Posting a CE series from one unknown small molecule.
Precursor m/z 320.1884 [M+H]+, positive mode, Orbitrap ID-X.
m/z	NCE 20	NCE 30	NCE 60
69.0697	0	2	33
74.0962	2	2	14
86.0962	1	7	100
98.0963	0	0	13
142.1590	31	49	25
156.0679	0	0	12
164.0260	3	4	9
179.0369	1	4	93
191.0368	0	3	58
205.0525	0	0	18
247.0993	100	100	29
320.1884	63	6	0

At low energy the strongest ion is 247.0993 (C14H16ClN2+), but at high energy 86.0962 (C5H12N+) outgrows it.
{"formula": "C18H26ClN3", "class": "Organoheterocyclic compounds > Quinolines and derivatives > Aminoquinolines and derivatives", "smiles": "N(CC)(CC)CCCC(C)Nc1ccnc2cc(Cl)ccc12", "name": "Chloroquine"}
